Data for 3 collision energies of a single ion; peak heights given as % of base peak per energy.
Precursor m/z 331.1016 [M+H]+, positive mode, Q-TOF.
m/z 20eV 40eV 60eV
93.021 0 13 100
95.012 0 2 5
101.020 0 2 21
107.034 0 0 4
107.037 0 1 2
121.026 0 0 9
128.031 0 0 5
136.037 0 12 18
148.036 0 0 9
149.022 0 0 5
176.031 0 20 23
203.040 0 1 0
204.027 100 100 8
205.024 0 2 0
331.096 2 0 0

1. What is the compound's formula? C13H13F3N4O3
2. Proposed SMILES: Cc1noc(C(C)NC(=O)c2ccc(OCC(F)(F)F)nc2)n1
